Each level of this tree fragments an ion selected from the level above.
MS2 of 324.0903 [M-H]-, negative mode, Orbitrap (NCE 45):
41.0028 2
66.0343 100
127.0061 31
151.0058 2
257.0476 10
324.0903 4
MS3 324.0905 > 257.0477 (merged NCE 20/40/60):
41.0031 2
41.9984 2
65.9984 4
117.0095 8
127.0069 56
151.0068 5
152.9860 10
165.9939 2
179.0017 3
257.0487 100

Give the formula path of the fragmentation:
C18H15ClN3O- -(C4H5N)-> C14H10ClN2O-
{"formula": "C18H16ClN3O", "name": "EiM08-39230", "smiles": "O=C(CC(c1ccccc1)n1cccc1)Nc1ccc(Cl)nc1"}
